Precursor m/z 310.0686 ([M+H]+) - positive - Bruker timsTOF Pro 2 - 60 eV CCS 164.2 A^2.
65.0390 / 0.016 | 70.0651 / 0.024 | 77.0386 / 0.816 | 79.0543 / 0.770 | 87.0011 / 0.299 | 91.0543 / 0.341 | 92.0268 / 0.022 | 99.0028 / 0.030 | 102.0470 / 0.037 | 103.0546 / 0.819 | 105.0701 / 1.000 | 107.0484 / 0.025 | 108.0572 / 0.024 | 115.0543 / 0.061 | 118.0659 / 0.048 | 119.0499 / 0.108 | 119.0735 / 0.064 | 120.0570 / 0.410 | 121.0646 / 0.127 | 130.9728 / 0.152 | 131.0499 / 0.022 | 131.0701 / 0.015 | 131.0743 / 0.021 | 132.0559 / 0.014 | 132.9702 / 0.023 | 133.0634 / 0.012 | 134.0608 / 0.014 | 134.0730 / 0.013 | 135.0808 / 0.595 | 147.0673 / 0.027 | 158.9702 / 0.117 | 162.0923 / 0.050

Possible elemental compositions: C15H10F3NO3 (+0.1 ppm), C13H15N3O2S2 (+2.4 ppm), C12H20ClNO2S2 (-3.5 ppm), C12H11N3O7 (+5.3 ppm), C15H16ClNO2S (+7.4 ppm); 65 CHNOPSFCl formulas within 10 ppm
Which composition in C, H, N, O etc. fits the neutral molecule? C13H15N3O2S2
What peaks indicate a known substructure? 121.0646 = methoxybenzyl, 91.0543 = benzyl/tropylium, 77.0386 = phenyl
Structure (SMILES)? COc1ccc(CCNC(=O)CSc2nncs2)cc1
